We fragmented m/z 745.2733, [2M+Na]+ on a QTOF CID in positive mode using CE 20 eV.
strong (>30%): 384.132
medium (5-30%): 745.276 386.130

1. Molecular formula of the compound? C16H20ClN7O
